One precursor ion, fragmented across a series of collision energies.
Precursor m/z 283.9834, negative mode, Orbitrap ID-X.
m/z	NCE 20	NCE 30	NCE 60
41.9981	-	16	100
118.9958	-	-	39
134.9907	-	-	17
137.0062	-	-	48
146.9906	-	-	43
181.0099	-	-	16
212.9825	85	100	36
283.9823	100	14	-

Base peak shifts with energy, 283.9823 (C11H4F2NO4S-) first, then 41.9981 (CNO-) at the top of the ramp.
Question: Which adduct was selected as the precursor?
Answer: [M-H]-
Question: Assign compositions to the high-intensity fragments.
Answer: 212.9825 C9H3F2O2S-; 181.0099 C9H3F2O2-; 146.9906 C8H3OS-; 134.9907 C7H3OS-; 118.9958 C7H3S-; 41.9981 CNO-
Question: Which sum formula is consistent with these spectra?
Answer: C11H5F2NO4S
Question: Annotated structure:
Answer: O=C1NC(=O)C(=Cc2ccc3c(c2)OC(F)(F)O3)S1
